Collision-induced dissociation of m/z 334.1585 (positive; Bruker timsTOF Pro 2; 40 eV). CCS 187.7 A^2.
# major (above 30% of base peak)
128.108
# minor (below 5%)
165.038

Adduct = [M+H]+
Neutral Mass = 333.1511
Candidate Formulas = C17H23N3O2S (+0.4 ppm), C8H22F2N7O3P (+6.7 ppm), C17H20FN3O3 (+7.1 ppm), C14H24ClF4NO (+8.9 ppm), C9H24FN5O5S (+9.0 ppm); 46 CHNOPSFCl formulas within 10 ppm
Formula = C17H23N3O2S
Groups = alcohol; tertiary amine; thiophene
Smiles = CN(Cc1nnc(-c2cc3c(s2)CCCC3)o1)CC1CC(O)C1
